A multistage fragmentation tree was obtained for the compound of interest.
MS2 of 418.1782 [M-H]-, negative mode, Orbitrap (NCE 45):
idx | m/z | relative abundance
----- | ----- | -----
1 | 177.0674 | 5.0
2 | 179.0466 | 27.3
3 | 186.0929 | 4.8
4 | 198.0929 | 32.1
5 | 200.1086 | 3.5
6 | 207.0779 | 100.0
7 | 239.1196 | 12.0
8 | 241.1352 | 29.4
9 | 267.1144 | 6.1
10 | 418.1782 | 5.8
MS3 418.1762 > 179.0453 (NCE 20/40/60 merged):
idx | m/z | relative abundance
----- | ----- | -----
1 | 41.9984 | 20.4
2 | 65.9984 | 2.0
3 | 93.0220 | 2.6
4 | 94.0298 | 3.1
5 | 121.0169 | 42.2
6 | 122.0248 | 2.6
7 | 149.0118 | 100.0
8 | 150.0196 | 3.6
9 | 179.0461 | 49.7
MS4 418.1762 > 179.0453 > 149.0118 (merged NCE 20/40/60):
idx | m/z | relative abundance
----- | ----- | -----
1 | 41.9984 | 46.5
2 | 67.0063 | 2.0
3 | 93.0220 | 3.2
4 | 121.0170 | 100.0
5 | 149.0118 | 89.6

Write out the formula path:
C24H24N3O4- -(C16H17NO)-> C8H7N2O3- -(CH4N)-> C7H3NO3-
Formula: C24H25N3O4
Smiles: Cc1cc(C)c2[nH]c3c(c(=O)c2c1)CN(CC(=O)Nc1ccc2c(c1)OCCO2)CC3
